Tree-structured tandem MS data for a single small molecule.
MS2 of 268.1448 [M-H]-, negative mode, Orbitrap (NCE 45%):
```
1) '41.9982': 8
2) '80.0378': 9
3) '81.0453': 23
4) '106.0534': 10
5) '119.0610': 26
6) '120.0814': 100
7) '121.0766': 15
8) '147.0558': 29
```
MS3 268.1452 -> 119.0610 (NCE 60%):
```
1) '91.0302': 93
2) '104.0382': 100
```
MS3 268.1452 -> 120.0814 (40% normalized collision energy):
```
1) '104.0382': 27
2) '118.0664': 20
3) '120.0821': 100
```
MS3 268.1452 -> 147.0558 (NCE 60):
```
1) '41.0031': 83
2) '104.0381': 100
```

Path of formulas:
C16H18N3O- -(C9H11NO)-> C7H7N2-
C16H18N3O- -(C8H8N2O)-> C8H10N-
C16H18N3O- -(C8H11N)-> C8H7N2O-
Identify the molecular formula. C16H19N3O
Deduced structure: Cc1ccc(NC(=O)C2CC2c2cncn2C)cc1C
Assigned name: rac-(1R,2R)-N-(3,4-dimethylphenyl)-2-(1-methyl-1H-imidazol-5-yl)cyclopropane-1-carboxamide
